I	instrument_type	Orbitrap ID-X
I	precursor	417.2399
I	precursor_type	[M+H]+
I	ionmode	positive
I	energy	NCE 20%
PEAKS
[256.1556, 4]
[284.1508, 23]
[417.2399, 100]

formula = C24H28N6O
smiles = c1cccc2c1CN(C(=O)C1CCN(c3nccc(-n4nc(C)cc4C)n3)CC1)CC2
name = 2-{1-[4-(3,5-DIMETHYL-1H-PYRAZOL-1-YL)PYRIMIDIN-2-YL]PIPERIDINE-4-CARBONYL}-1,2,3,4-TETRAHYDROISOQUINOLINE
